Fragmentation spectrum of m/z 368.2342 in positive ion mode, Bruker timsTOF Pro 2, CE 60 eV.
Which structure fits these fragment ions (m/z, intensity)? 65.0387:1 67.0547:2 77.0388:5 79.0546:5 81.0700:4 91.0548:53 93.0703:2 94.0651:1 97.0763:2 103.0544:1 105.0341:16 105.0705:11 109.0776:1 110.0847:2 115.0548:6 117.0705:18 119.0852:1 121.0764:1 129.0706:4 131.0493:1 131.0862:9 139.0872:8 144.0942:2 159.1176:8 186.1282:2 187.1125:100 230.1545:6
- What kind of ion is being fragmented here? [M+H]+
- Suggest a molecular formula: C22H29N3O2
- Elucidated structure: C1CCCC(c2ccc(C(=O)N3CCOCC3c3c(C)n[nH]c3C)cc2)C1
